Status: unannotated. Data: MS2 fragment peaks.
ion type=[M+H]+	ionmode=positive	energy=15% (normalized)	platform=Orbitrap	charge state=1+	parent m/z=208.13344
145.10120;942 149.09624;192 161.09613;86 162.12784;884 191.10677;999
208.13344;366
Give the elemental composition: C12H17NO2. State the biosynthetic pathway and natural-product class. Amino acids and Peptides; Small peptides; Aminoacids. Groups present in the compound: carboxylic acid; primary amine; benzene ring. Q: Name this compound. 2-Amino-3-(2,4,6-trimethylphenyl)propanoic acid. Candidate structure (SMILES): OC(=O)C(N)Cc1c(C)cc(C)cc1C.
